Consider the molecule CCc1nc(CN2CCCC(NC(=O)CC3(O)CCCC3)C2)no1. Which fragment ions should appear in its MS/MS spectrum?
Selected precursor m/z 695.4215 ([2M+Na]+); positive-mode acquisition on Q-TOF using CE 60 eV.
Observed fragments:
m/z;relative abundance (%);annotation
96.0810;25;C6H10N+
139.0873;3;C7H11N2O+
155.1193;2;C8H15N2O+
221.1647;14;C13H21N2O+
239.1765;100;
Collision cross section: 268.5
